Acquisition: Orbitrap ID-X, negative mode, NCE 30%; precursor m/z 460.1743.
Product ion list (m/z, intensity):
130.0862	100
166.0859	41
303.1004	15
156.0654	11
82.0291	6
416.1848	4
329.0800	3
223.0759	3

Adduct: [M-H]-
Candidate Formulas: C13H29F2N9O3S2 (+2.8 ppm), C13H29F6N7S2 (-3.1 ppm), C18H23F4N7O3 (+3.7 ppm), C15H34Cl2N7O3P (-4.8 ppm), C27H27NO6 (-4.9 ppm); 98 CHNOPSFCl formulas within 5 ppm
Formula: C27H27NO6
Neutral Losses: CO2 (carbon dioxide) to 416.1848
Class: Organoheterocyclic compounds / Benzofurans
Groups: carboxylic acid; amide; benzene ring; furan
Smiles: O=c1oc2cc3oc(C)c(-c4ccccc4)c3cc2c(C)c1CC(=O)NC(CC(C)C)C(=O)O
Name: EiM07-29288
